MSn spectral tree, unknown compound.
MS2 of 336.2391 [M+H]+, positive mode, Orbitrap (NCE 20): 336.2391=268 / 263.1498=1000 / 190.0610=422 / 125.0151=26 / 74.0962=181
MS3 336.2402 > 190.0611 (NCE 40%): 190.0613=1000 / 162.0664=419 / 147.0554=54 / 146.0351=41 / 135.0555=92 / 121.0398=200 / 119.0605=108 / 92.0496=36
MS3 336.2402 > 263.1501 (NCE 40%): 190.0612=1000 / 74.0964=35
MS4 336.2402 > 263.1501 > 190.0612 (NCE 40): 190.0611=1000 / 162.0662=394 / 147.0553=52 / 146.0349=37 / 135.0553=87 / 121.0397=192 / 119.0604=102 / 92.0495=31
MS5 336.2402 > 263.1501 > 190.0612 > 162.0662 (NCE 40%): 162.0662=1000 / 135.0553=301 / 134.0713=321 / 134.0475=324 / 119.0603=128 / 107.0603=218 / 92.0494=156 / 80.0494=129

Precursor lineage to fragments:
C17H30N5O2+ -(C8H22N2)-> C9H8N3O2+
C17H30N5O2+ -(C4H11N)-> C13H19N4O2+ -(C4H11N)-> C9H8N3O2+ -(CO)-> C8H8N3O+
Question: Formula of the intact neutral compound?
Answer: C17H29N5O2
Question: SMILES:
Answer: CCN(CC)C(=O)Nc1cc(NC(=O)N(CC)CC)c(C)nc1C
